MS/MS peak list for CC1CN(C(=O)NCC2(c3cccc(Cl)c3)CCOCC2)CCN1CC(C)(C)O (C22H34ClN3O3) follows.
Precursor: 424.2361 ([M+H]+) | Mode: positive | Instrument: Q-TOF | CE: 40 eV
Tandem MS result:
ions <- data.frame(mz = c(84.0815, 98.0971, 100.1126, 127.0868, 140.1313, 155.1546, 163.0313, 173.1653, 181.1339, 191.0626, 199.1446, 335.1528),
  intensity = c(0.06, 0.12, 0.05, 0.07, 0.04, 1.00, 0.05, 0.96, 0.14, 0.03, 0.15, 0.09))
